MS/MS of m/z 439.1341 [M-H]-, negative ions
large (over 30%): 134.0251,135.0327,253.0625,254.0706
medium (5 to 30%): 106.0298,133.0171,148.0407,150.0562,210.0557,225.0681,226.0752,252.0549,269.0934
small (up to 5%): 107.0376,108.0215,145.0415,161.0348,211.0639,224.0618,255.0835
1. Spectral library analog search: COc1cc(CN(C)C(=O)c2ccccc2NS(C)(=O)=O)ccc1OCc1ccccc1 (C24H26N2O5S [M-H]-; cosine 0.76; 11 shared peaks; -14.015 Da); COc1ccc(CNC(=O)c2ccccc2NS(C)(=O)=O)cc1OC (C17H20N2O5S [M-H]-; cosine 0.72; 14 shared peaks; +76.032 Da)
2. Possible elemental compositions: C12H29N2O13P (+1.5 ppm), C23H24N2O5S (+1.8 ppm), C19H15F3N10 (-4.4 ppm), C14H27F3N2O8S (-6.0 ppm), C12H25F4N6O3PS (+7.1 ppm); 268 CHNOPSFCl formulas within 10 ppm
3. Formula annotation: C23H24N2O5S
4. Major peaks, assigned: 269.0934 C15H13N2O3-, 150.0562 C8H8NO2-, 148.0407 C8H6NO2-, 145.0415 C8H5N2O-
5. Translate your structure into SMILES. COc1cc(CNC(=O)c2ccccc2NS(C)(=O)=O)ccc1OCc1ccccc1
6. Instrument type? Bruker timsTOF Pro 2
7. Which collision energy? 60 eV
8. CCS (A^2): 206.3
